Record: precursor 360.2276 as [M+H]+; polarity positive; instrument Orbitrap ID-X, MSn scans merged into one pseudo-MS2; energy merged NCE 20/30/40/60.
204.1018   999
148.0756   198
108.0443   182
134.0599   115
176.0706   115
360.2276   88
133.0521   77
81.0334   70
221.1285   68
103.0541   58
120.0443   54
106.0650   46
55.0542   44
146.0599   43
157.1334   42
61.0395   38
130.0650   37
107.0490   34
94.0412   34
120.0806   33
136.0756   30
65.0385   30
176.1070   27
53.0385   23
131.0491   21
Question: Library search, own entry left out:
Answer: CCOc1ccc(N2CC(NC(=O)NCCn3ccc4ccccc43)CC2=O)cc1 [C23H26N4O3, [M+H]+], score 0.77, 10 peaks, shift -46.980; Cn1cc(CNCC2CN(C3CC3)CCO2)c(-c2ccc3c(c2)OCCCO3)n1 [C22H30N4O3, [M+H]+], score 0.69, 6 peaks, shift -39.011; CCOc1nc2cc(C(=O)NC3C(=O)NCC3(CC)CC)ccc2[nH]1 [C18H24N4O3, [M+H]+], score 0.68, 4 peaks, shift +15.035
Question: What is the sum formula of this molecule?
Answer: C20H29N3O3
Question: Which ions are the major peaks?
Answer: 204.1018 C12H14NO2+, 148.0756 C9H10NO+, 108.0443 C6H6NO+
Question: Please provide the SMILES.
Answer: O(CC)c1ccc(N2CC(NC(=O)NC3CCCCC3C)CC2=O)cc1
